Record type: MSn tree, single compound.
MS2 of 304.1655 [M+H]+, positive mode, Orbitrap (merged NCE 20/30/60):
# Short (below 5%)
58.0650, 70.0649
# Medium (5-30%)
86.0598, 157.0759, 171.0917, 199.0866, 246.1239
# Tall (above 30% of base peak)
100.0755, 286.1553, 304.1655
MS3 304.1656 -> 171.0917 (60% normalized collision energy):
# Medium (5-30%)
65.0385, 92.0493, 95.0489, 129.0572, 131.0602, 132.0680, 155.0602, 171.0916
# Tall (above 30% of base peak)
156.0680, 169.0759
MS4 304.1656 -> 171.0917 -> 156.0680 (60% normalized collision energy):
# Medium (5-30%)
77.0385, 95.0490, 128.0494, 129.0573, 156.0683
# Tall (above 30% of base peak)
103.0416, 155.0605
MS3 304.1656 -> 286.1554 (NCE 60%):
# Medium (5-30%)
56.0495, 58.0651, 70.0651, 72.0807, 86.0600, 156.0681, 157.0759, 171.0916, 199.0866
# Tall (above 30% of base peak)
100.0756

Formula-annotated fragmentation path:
C16H22N3O3+ -(C5H11NO3)-> C11H11N2+ -(CH3)-> C10H8N2+
C16H22N3O3+ -(H2O)-> C16H20N3O2+
Give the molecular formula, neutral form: C16H21N3O3. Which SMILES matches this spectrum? CCC(O)c1nc2ccccc2n1CC(=O)N1CCOCC1. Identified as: 2-[2-(1-hydroxypropyl)-1H-benzimidazol-1-yl]-1-(morpholin-4-yl)ethanone.
